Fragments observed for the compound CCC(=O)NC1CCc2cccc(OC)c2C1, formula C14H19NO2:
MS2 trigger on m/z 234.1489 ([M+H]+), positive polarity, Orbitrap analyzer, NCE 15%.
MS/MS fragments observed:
(74.060, 5.6) C3H8NO+;(161.096, 100.0) C11H13O+;(178.123, 9.6) C11H16NO+;(234.149, 17.9) C14H20NO2+
